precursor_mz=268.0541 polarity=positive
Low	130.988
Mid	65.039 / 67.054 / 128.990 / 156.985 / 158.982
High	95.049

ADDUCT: [M+H-H2O]+
CANDIDATE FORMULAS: C22H7N (-1.6 ppm), C13H13ClFNO3 (+2.1 ppm), C16H12ClNO2 (+6.1 ppm); 41 CHNOPSFCl formulas within 10 ppm
FORMULA: C13H13ClFNO3
FRAGMENTS: 156.985 C7H3ClFO+; 128.990 C6H3ClF+; 95.049 C6H7O+; 67.054 C5H7+; 65.039 C5H5+
GROUPS: carboxylic acid, amide, benzene ring, aryl fluoride, aryl chloride
SMILES: C1CC(NC(=O)c2ccc(F)c(Cl)c2)C(C(=O)O)C1
NAME: rac-(1R,2S)-2-(3-chloro-4-fluorobenzamido)cyclopentane-1-carboxylic acid
INSTRUMENT: Bruker timsTOF Pro 2
COLLISION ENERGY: 40 eV
CCS: 157.3
